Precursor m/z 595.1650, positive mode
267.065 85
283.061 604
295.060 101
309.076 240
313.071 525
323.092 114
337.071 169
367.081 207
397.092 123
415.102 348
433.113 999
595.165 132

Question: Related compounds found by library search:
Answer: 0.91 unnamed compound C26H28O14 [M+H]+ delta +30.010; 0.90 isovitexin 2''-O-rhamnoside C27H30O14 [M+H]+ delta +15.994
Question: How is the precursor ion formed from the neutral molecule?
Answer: [M+H]+
Question: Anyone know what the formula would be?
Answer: C27H30O15
Question: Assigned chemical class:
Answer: Phenylpropanoids and polyketides / Flavonoids
Question: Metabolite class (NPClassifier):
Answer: Shikimates and Phenylpropanoids > Flavonoids > Flavones
Question: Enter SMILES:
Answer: O=c1cc(-c2ccc(O)cc2)oc2cc(O)c(C3OC(CO)C(O)C(O)C3OC3OC(CO)C(O)C(O)C3O)c(O)c12
Question: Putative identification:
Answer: Meloside A
Question: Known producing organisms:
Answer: Cucumis sativus, Cucumis melo
Question: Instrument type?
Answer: Orbitrap ID-X
Question: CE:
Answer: merged NCE 15/20/30/60
